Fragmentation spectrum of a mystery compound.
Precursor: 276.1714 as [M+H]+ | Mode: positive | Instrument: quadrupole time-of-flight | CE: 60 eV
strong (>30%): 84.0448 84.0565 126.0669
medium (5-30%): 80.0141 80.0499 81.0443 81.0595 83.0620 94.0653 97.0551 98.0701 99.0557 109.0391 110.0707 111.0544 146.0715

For [M+H]+ the neutral molecule weighs 276.1714 - 1.0073 = 275.1641.
Accurate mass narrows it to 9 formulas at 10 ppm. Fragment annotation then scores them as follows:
C12H22FN3O3 -1.4 ppm, 88%
C15H21N3O2 +2.7 ppm, 86%
C13H26NO3P -3.3 ppm, 56%
C8H18FN9O +8.3 ppm, 77%
C12H25N3O2S -9.5 ppm, 80%
Parsimony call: C15H21N3O2 (+2.7 ppm, RDBE 7) beats C12H22FN3O3, which covers the fragments equally but needs more heteroatom kinds.
So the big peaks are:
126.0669 C5H8N3O+, loss of C10H14O
84.0448 C4H6NO+, loss of C11H16N2O
81.0443 C4H5N2+, loss of C11H17NO2
80.0499 C5H6N+, loss of C10H16N2O2
80.0141 C4H2NO+, loss of C11H20N2O
Parts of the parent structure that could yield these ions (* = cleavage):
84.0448 *C1CC(=O)N(*)C1
80.0499 *N(*)CC1CCC1
80.0141 *C1CC(=O)N(*)C1
What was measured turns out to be c1(C2CCC2)nc(C2CC(=O)N(CC3CCC3)C2)no1, i.e. C15H21N3O2.
